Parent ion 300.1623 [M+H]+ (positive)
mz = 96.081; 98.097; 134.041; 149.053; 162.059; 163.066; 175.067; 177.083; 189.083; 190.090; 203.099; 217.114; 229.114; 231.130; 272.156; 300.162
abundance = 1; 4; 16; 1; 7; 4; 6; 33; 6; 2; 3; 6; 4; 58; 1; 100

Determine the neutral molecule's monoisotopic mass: 299.1546. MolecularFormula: C16H18FN5. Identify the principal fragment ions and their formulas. 231.130 C14H16FN2+, 177.083 C10H10FN2+, 134.041 C8H5FN+. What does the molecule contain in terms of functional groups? tertiary amine; nitrile; benzene ring; piperidine; aryl fluoride. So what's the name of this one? 5-fluoro-2-({3-[(1H-1,2,3-triazol-1-yl)methyl]piperidin-1-yl}methyl)benzonitrile. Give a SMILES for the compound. N#Cc1cc(F)ccc1CN1CCCC(Cn2ccnn2)C1. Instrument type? Bruker timsTOF Pro 2. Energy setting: 20 eV. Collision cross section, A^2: 166.8.
